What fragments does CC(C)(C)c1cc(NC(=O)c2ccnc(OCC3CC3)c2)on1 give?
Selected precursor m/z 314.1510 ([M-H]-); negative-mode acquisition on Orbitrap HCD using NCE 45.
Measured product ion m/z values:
41.9979:51[CNO-] 65.9978:14[C3NO-] 72.9923:20 119.0241:36[C6H3N2O-] 120.0319:12[C6H4N2O-] 132.0318:59[C7H4N2O-] 133.0158:21[C7H3NO2-] 176.0213:32 186.0784:21 187.0861:41 231.0757:100[C12H11N2O3-] 314.1488:10[C17H20N3O3-]
